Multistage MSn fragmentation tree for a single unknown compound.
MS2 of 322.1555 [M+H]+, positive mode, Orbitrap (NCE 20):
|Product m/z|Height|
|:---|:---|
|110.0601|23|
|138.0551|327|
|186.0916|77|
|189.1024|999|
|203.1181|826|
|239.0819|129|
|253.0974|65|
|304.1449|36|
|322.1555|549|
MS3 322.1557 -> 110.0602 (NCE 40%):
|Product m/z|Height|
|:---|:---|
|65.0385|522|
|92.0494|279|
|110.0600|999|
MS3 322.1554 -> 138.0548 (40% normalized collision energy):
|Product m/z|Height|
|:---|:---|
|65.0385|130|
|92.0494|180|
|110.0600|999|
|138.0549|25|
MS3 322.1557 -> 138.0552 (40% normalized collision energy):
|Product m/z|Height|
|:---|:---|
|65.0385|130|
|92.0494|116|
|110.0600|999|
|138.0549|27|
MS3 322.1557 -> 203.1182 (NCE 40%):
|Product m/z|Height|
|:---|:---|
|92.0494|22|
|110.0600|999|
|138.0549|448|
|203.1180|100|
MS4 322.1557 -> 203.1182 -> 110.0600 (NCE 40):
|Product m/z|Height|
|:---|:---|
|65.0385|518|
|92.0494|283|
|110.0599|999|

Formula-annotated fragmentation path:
C19H20N3O2+ -(C13H12N2O)-> C6H8NO+
C19H20N3O2+ -(C7H5NO)-> C12H15N2O+ -(C6H7N)-> C6H8NO+
formula	C19H19N3O2
smiles	Cc1ccc(C(=O)N2CCCCC2c2nc3ccccc3o2)nc1
